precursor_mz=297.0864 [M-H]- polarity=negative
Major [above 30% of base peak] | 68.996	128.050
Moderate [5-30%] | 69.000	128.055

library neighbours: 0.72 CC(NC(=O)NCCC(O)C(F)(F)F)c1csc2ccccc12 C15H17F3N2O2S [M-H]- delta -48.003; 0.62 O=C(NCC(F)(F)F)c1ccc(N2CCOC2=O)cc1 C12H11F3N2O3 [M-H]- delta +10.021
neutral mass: 298.0929
formula: C14H13F3N2O2
fragments: 128.050 C9H6N-, 68.996 CF3-
rdbe: 8
smiles: O=C(NCCC(O)C(F)(F)F)c1ccnc2ccccc12
instrument: Bruker timsTOF Pro 2
collision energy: 60 eV
ccs: 162.3
